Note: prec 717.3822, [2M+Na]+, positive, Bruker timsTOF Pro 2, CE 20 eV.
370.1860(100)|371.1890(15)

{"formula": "C17H25N5O3", "fragments": "370.1860 C17H25N5NaO3+"}
